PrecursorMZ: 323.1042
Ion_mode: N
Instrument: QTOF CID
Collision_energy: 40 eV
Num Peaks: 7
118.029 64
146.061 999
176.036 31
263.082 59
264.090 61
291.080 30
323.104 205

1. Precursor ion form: [M-H]-
2. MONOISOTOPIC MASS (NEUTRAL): 324.1110
3. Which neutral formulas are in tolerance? C13H19F3N2O2S (-1.4 ppm), C18H16N2O4 (+1.4 ppm), C13H22FO6P (-7.2 ppm); 61 CHNOPSFCl formulas within 10 ppm
4. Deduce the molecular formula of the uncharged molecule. C18H16N2O4
5. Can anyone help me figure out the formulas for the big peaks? 264.090 C16H12N2O2-; 263.082 C16H11N2O2-; 176.036 C9H6NO3-; 146.061 C9H8NO-; 118.029 C7H4NO-
6. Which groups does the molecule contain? ester, amide, lactam, methoxy, benzene ring
7. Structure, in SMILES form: COC(=O)c1cccc(NC(=O)c2ccc3c(c2)CCC(=O)N3)c1
